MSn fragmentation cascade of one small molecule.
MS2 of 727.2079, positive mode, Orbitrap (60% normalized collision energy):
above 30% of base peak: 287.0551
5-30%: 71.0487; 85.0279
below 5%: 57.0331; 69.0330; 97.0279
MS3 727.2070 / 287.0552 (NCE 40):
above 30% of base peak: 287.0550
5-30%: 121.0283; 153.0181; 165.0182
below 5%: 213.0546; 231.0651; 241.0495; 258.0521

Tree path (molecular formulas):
C32H39O19+, minus C17H28O13 gives C15H11O6+
1. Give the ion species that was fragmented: [M+H]+
2. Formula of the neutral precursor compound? C32H38O19
3. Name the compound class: Flavonoids
4. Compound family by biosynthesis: Shikimates and Phenylpropanoids / Flavonoids / Flavonols
5. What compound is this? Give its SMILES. CC1OC(OCC2OC(Oc3c(-c4ccc(O)cc4)oc4cc(O)cc(O)c4c3=O)C(OC3OCC(O)C(O)C3O)C(O)C2O)C(O)C(O)C1O
6. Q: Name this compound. Camelliaside B
7. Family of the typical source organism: Fabaceae
